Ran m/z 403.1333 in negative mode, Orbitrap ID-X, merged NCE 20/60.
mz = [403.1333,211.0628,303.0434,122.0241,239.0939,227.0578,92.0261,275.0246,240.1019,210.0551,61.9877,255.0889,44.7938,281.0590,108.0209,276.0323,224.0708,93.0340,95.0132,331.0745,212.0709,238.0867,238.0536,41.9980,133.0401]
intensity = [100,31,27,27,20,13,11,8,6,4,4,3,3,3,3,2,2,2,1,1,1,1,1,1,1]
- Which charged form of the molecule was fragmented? [M-H]-
- Formula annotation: C20H24N2O5S
- Canonical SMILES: CCOc1cccc(C(=O)Nc2ccc(S(=O)(=O)NCC3CCCO3)cc2)c1
- Substance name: 3-ethoxy-N-(4-{[(tetrahydro-2-furanylmethyl)amino]sulfonyl}phenyl)benzamide
